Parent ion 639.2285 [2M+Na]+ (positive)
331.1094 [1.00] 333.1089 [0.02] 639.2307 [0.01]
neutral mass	308.1195
formula	C15H20N2O3S
instrument	Bruker timsTOF Pro 2
collision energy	20 eV
ccs	249.2
